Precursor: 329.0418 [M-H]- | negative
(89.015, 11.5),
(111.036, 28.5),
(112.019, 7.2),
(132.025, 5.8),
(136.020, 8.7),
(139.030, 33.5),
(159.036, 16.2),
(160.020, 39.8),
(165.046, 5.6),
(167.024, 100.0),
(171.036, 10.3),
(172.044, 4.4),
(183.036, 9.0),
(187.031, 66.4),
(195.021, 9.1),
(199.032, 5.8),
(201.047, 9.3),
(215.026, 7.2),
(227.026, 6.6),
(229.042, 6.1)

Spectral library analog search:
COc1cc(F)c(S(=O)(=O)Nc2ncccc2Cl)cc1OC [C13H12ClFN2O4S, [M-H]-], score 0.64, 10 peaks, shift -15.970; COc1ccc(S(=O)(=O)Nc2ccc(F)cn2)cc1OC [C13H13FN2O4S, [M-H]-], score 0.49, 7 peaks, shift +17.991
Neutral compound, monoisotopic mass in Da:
330.0486
Determine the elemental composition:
C13H12F2N2O4S
Key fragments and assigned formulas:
172.044 C7H10NO2S-; 111.036 C5H4FN2-; 89.015 C5HN2-
DBE:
8
So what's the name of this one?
2-fluoro-N-(5-fluoropyridin-2-yl)-4,5-dimethoxybenzene-1-sulfonamide
Can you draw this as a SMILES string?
c1(OC)cc(S(=O)(=O)Nc2ccc(F)cn2)c(F)cc1OC
Instrument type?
Bruker timsTOF Pro 2
Which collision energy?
60 eV
CCS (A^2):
243.4
